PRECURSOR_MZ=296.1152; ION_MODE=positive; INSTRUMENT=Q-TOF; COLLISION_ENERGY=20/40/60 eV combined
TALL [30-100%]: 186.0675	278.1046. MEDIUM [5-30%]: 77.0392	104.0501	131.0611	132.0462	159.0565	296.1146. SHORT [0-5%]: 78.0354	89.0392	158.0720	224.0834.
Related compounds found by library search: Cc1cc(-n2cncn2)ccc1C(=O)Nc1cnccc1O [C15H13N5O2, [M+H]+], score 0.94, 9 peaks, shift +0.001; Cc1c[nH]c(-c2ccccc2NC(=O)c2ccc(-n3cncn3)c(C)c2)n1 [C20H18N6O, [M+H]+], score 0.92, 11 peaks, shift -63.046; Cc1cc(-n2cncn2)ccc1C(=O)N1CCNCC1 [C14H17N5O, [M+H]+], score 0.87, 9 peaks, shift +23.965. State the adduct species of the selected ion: [M+H]+. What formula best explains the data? C15H13N5O2. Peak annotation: 278.1046 C15H12N5O+; 186.0675 C10H8N3O+; 104.0501 C7H6N+. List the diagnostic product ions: 77.0392 = phenyl. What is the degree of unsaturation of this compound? 12. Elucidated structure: Cc1cc(C(=O)Nc2cnccc2O)ccc1-n1cncn1.
